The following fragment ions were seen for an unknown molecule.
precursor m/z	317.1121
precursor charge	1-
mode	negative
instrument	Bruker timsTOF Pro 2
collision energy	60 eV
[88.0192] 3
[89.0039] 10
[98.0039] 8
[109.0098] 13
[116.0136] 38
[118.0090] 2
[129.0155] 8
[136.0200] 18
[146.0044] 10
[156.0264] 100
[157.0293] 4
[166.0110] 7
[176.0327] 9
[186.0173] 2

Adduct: [M-H]-
Formula: C14H17F3N2O3
Smiles: C(NC(=O)C(C)(C)C)C(=O)Nc1cc(C(F)(F)F)ccc1O
